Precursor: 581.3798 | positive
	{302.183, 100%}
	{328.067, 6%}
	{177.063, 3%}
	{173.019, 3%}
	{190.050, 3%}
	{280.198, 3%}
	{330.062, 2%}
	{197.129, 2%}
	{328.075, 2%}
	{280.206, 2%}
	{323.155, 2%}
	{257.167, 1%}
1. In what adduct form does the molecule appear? [2M+Na]+
2. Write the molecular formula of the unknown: C15H25N3O2
3. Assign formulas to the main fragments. 302.183 C15H25N3NaO2+, 177.063 C7H10N2NaO2+
4. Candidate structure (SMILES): NC(=O)CC1(CNC(=O)N2CCCC(C3CC3)C2)CC1
5. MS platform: Bruker timsTOF Pro 2
6. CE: 20/40/60 eV combined
7. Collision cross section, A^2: 239.6
